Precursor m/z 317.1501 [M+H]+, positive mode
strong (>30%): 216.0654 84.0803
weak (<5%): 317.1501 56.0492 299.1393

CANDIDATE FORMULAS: C17H20N2O4 (+1.6 ppm), C14H21FN2O5 (-2.0 ppm), C13H27F2O2PS (-2.9 ppm), C9H24N4O6S (+3.7 ppm), C13H24F3O3P (+4.1 ppm); 23 CHNOPSFCl formulas within 5 ppm
FORMULA: C17H20N2O4
FRAGMENTS: 216.0654 C12H10NO3+; 84.0803 C5H10N+
SMILES: O=C1CC(Cc2ccc(C(=O)N3CCCC3CO)cc2)C(=O)N1
INSTRUMENT: Orbitrap ID-X
COLLISION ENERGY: NCE 30
